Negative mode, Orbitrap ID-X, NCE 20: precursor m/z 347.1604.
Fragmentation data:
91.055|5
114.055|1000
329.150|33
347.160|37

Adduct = [M-H]-
Formula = C18H24N2O5
Smiles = CC(NC(CCc1ccccc1)C(=O)O)C(=O)N1CCCC1C(=O)O
Name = Enalaprilat
